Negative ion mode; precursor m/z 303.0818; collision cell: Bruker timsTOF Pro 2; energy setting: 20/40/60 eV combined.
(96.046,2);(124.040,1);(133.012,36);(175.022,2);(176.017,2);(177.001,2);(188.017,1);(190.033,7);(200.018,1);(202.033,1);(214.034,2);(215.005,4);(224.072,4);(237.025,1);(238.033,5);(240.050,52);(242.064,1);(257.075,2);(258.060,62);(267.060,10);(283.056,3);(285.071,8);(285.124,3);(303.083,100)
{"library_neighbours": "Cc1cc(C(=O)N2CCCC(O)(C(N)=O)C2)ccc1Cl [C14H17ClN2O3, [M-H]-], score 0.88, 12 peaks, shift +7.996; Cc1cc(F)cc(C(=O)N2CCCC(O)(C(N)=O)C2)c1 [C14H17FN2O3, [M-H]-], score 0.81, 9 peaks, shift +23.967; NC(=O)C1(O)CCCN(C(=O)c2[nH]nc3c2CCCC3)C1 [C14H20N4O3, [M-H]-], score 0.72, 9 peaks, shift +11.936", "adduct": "[M-H]-", "candidate_formulas": "C10H19F3N2OS2 (0.0 ppm), C15H16N2O3S (+3.0 ppm), C8H16F3N4O3P (-7.0 ppm), C7H15ClF2N6O3 (+9.4 ppm); 60 CHNOPSFCl formulas within 10 ppm", "formula": "C15H16N2O3S", "fragments": "285.071 C15H13N2O2S-, 267.060 C15H11N2OS-, 258.060 C14H12NO2S-, 240.050 C14H10NOS-, 133.012 C8H5S-", "groups": "amide; alcohol; benzene ring; piperidine; thiophene", "smiles": "NC(=O)C1(O)CCCN(C(=O)c2cccc3ccsc23)C1"}
